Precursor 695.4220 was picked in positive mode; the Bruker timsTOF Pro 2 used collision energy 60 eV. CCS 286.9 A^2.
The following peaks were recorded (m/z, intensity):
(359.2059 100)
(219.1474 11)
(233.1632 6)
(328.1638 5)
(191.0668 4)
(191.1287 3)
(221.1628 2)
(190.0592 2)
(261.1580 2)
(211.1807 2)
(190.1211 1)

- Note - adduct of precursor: [2M+Na]+
- Molecular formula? C17H28N4O3
- The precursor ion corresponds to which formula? C34H56N8NaO6+
- Note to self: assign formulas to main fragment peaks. 359.2059 C17H28N4NaO3+; 328.1638 C16H23N3NaO3+; 233.1632 C12H22N2NaO+; 219.1474 C11H20N2NaO+
- Annotated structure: Cc1cc(NC(=O)CN(C)C2CCCN(CC(C)(C)C)C2=O)no1
- What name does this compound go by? 2-{[1-(2,2-dimethylpropyl)-2-oxopiperidin-3-yl](methyl)amino}-N-(5-methyl-1,2-oxazol-3-yl)acetamide
